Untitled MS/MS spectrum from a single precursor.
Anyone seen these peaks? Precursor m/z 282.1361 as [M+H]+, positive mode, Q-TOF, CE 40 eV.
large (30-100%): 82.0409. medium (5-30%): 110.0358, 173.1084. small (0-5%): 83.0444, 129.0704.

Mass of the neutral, [M+H]+ basis: 282.1361 - 1.0073 = 281.1288 Da
Formula: C15H15N5O, +4.1 ppm, RDBE 11 (one of 19 candidates at 10 ppm).
Diagnostic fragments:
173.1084 C11H13N2+, loss of C4H3N3O
110.0358 C4H4N3O+, loss of C11H12N2
82.0409 C3H4N3+, loss of C12H12N2O
Observed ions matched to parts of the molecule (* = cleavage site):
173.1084 *N1CC(C#N)C(c2ccccc2)C1
110.0358 *C(=O)Cc1nc[nH]n1
82.0409 *Cc1nc[nH]n1
Correct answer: N#CC1CN(C(=O)Cc2nc[nH]n2)CC1c1ccccc1 with formula C15H15N5O
